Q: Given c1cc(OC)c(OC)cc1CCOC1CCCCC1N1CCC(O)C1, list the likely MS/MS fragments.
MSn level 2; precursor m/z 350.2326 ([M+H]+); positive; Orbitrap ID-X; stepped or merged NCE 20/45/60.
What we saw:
(81.070 14%);(86.060 12%);(100.075 15%);(150.067 22%);(150.128 10%);(165.091 55%);(168.138 100%);(350.232 52%)
